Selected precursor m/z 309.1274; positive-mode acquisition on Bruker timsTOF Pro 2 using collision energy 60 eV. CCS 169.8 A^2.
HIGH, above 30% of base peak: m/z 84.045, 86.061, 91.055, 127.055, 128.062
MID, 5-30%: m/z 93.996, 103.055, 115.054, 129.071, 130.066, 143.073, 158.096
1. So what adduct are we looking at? [M+H]+
2. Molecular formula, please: C15H20N2O3S
3. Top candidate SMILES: O=S(=O)(N1CC=C(c2ccccc2)CC1)N1CCOCC1
